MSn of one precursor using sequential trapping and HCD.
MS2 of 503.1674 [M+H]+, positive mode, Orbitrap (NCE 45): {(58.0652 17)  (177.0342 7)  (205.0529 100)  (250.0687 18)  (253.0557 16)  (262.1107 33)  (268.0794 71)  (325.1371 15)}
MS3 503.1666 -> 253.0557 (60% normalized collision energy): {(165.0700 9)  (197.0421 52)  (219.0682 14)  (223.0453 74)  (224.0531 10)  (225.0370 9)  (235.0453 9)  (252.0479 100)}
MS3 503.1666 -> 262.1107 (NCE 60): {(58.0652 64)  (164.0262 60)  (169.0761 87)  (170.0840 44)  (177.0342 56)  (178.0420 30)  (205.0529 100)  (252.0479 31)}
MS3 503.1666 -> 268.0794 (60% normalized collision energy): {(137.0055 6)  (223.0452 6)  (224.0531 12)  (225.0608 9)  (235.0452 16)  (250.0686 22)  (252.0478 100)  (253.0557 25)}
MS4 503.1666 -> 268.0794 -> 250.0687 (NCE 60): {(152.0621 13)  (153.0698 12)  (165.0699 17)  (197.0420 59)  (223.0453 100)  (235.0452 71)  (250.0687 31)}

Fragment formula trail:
C28H28ClN4OS+ -(C14H11NOS)-> C14H17ClN3+
C28H28ClN4OS+ -(C12H14ClN3)-> C16H14NOS+ -(H2O)-> C16H12NS+
Which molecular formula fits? C28H27ClN4OS. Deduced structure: Cc1ccc(NCCN(C)CCNc2ccnc3cc(Cl)ccc23)c2c(=O)c3ccccc3sc12.
